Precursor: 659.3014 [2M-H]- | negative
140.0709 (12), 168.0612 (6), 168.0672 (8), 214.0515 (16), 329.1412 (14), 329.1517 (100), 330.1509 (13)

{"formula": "C16H21F3N2O2", "smiles": "C1(CO)CCC(NC(=O)NCc2ccc(C(F)(F)F)cc2C)C1", "instrument": "Bruker timsTOF Pro 2", "collision_energy": "20/40/60 eV combined", "ccs": "243.7"}
